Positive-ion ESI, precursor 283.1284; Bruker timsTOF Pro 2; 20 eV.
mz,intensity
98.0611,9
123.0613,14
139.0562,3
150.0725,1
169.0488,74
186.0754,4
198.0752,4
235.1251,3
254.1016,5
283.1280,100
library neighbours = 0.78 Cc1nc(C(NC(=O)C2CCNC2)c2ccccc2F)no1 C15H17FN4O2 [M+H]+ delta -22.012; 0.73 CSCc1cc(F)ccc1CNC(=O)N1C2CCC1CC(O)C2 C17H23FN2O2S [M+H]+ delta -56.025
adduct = [M+H]+
neutral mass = 282.1202
candidate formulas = C9H14F4N6 (-1.7 ppm), C14H19FN2OS (+3.2 ppm), C13H24ClFOS (-3.3 ppm), C12H23ClO5 (-8.1 ppm); 25 CHNOPSFCl formulas within 10 ppm
formula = C14H19FN2OS
fragments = 254.1016 C13H17FNOS+, 198.0752 C10H13FNS+, 169.0488 C9H10FS+, 123.0613 C8H8F+, 98.0611 C5H8NO+
smiles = c1cc(CNC(=O)C2CCNC2)c(CSC)cc1F
name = N-({4-fluoro-2-[(methylsulfanyl)methyl]phenyl}methyl)pyrrolidine-3-carboxamide
